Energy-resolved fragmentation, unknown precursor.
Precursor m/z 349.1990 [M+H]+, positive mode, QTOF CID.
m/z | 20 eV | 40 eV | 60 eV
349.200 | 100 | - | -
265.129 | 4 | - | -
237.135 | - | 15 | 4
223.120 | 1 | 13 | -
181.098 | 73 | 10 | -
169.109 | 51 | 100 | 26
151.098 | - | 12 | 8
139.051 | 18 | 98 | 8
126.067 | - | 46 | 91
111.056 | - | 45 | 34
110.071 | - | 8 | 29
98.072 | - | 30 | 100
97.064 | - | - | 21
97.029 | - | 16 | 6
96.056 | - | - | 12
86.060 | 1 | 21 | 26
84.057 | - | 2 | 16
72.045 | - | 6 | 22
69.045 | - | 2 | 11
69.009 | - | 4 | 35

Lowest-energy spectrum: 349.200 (C16H25N6O3+) on top. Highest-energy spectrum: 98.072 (C4H8N3+) on top.
MS2 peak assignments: 237.135 C11H17N4O2+, 223.120 C10H15N4O2+, 181.098 C9H13N2O2+, 169.109 C7H13N4O+, 151.098 C7H11N4+, 139.051 C6H7N2O2+, 126.067 C5H8N3O+, 111.056 C5H7N2O+
What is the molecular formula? C16H24N6O3
Which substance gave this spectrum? 1-[2-(3-methyl-1H-1,2,4-triazol-5-yl)morpholin-4-yl]-4-[3-(propan-2-yl)-1,2,4-oxadiazol-5-yl]butan-1-one
Candidate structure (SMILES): Cc1n[nH]c(C2CN(C(=O)CCCc3nc(C(C)C)no3)CCO2)n1
